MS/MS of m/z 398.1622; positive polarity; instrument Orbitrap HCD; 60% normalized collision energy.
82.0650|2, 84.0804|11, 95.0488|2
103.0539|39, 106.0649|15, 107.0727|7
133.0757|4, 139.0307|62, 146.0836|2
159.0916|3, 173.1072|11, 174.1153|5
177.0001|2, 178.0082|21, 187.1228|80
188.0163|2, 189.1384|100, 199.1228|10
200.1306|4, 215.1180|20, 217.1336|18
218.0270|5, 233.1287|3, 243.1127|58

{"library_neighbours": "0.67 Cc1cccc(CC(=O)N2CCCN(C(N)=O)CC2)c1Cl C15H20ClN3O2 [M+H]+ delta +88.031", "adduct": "[M+H]+", "candidate_formulas": "C22H24ClN3O2 (-2.0 ppm), C15H20F5N5O2 (+3.0 ppm), C19H24FNO7 (+3.1 ppm), C16H29Cl2N3O4 (+3.6 ppm); 52 CHNOPSFCl formulas within 5 ppm", "formula": "C22H24ClN3O2", "fragments": "189.1384 C12H17N2+, 187.1228 C12H15N2+, 139.0307 C8H8Cl+", "diagnostic_ions": "84.0804 = tetrahydropyridinium (piperidine type)", "smiles": "CN1C(=O)C2CCCCN2c2ccc(C(=O)NCCc3ccc(Cl)cc3)cc21", "name": "N-[2-(4-CHLOROPHENYL)ETHYL]-5-METHYL-6-OXO-5H,6H,6AH,7H,8H,9H,10H-PYRIDO[1,2-A]QUINOXALINE-3-CARBOXAMIDE"}
